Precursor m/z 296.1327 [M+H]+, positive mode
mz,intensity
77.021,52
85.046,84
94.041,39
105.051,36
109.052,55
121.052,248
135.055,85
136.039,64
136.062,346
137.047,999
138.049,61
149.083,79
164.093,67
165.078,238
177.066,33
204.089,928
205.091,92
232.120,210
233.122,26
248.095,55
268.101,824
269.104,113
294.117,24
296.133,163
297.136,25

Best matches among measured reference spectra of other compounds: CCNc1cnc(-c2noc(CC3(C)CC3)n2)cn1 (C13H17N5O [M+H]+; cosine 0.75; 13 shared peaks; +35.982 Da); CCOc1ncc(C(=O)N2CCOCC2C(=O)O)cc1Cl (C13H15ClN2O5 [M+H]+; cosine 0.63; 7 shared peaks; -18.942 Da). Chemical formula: C13H15F2N5O. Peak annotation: 268.101 C11H12F2N5O+, 232.120 C11H14N5O+, 204.089 C9H10N5O+, 135.055 C7H7N2O+, 85.046 C5H6F+. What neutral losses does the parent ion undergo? C2H4 (ethylene) to 268.101. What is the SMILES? CCNc1cnc(-c2noc(CC3CC(F)(F)C3)n2)cn1. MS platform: Bruker timsTOF Pro 2. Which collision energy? 40 eV. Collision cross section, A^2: 177.6.
